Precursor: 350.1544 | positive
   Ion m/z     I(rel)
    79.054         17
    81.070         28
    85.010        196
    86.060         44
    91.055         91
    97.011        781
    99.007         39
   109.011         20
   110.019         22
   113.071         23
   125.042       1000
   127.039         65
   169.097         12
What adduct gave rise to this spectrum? [M+H]+
Write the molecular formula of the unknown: C17H23N3O3S
MS2 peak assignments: 125.042 C7H9S+; 86.060 C4H8NO+; 85.010 C4H5S+
Rings/DBs: 8
Give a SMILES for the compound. CC(C)c1nnc(C2CN(C(=O)C(C)(C)c3cccs3)CCO2)o1
Compound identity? 2-methyl-1-{2-[5-(propan-2-yl)-1,3,4-oxadiazol-2-yl]morpholin-4-yl}-2-(thiophen-2-yl)propan-1-one
MS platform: Bruker timsTOF Pro 2
Which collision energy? 60 eV
CCS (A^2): 177.1
